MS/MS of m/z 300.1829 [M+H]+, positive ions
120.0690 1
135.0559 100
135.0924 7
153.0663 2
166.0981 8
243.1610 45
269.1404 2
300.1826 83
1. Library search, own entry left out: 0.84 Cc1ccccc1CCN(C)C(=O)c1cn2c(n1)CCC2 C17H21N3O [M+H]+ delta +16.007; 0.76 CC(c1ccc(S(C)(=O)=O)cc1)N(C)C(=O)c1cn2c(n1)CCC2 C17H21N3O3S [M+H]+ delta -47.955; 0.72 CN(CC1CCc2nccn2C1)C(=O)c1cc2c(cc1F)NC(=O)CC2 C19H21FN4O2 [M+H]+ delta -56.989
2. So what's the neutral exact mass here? 299.1746
3. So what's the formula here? C16H21N5O
4. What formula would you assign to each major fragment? 166.0981 C8H12N3O+; 135.0924 C8H11N2+; 135.0559 C7H7N2O+
5. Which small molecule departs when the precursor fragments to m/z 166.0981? C8H10N2
6. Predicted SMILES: N(C)(Cc1cnc(C(C)C)nc1)C(=O)c1cn2c(n1)CCC2
7. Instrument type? Bruker timsTOF Pro 2
8. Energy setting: 20 eV
9. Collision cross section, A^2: 181.4
